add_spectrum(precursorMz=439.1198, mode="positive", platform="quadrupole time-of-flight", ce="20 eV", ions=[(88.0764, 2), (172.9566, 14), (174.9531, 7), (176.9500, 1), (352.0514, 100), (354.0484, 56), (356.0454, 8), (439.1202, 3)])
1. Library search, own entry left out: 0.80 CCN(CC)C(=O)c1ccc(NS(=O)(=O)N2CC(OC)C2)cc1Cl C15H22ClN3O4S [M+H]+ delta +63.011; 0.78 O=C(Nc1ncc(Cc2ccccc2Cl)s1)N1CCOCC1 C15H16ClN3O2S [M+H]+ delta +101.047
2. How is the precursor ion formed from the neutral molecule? [M+H]+
3. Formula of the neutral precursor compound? C21H24Cl2N2O4
4. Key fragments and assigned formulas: 352.0514 C17H16Cl2NO3+, 172.9566 C7H3Cl2O+
5. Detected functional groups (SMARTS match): amide; methoxy; tertiary amine; benzene ring; morpholine; aryl chloride
6. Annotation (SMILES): COc1ccc(C(CNC(=O)c2cccc(Cl)c2Cl)N2CCOCC2)cc1OC
